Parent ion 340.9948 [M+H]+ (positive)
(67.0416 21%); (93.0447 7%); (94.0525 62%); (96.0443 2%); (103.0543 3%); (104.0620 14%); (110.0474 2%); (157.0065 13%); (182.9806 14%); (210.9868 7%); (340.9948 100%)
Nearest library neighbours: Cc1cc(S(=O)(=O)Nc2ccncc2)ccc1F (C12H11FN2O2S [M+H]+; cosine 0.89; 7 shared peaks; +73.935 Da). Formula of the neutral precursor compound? C13H13BrN2O2S. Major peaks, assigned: 182.9806 C8H8Br+, 104.0620 C8H8+, 94.0525 C5H6N2+. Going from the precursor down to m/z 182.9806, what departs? C5H6N2O2S. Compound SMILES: N(c1ccncc1)S(=O)(=O)c1cc(C)c(C)cc1Br. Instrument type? Orbitrap ID-X. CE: stepped or merged NCE 20/45/60.
